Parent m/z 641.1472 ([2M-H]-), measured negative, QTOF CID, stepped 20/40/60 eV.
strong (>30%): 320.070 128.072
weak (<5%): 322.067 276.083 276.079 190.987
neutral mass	321.0768
formula	C16H16ClNO4
fragments	320.070 C16H15ClNO4-; 128.072 C6H10NO2-
smiles	O=C(Cc1coc2cc(Cl)ccc12)NC(CC1CC1)C(=O)O
